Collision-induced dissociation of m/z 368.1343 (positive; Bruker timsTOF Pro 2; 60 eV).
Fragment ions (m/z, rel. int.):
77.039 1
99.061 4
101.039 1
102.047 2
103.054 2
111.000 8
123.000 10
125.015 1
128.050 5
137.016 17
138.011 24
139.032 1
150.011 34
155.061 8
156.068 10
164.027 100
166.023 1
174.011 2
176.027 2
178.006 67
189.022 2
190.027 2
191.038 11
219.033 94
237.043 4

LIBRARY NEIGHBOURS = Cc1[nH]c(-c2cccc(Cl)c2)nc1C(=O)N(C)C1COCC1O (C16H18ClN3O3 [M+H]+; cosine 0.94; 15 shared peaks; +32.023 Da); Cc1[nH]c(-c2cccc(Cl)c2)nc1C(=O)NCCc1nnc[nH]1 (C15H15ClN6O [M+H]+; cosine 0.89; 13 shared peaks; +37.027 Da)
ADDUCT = [M+H]+
FORMULA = C18H20ClF2N3O
FRAGMENTS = 219.033 C11H8ClN2O+, 191.038 C10H8ClN2+, 155.061 C10H7N2+, 99.061 C6H8F+
GROUPS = amide, benzene ring, imidazole, aryl chloride
SMILES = c1cc(Cl)cc(-c2nc(C(=O)N(C)C3CCC(F)(F)CC3)c(C)[nH]2)c1
